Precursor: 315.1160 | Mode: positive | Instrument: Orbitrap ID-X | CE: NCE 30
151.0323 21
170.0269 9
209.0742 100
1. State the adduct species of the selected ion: [M+H]+
2. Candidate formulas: C17H18N2O2S (-0.6 ppm), C14H22ClF3S (+1.4 ppm), C11H21Cl2FN4O (+3.4 ppm), C10H21ClFN4O2P (+4.0 ppm), C14H19FN2O3S (-4.2 ppm); 26 CHNOPSFCl formulas within 5 ppm
3. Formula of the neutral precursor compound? C17H18N2O2S
4. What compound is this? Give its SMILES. CC1COc2ccccc2CN1C(=O)c1csc(C2CC2)n1
